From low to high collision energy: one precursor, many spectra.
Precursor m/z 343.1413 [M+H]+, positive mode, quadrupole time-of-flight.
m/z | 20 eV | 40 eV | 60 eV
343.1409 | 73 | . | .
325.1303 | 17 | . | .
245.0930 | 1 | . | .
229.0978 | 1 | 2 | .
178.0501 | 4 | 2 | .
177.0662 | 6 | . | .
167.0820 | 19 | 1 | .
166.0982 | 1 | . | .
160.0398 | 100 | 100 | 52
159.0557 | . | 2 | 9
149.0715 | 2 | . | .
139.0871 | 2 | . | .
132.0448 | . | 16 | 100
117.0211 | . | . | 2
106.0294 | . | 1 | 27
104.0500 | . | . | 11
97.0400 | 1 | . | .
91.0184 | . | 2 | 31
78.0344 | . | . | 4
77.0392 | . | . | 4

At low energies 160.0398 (C9H6NO2+) dominates the spectrum; 132.0448 (C8H6NO+) does so at high energies.
What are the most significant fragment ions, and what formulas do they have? 325.1303 C17H17N4O3+, 167.0820 C8H11N2O2+, 160.0398 C9H6NO2+, 132.0448 C8H6NO+, 106.0294 C6H4NO+, 104.0500 C7H6N+. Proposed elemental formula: C17H18N4O4. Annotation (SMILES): Cc1nc2c(C(=O)NC3COCC3Oc3cnn(C)c3)cccc2o1.
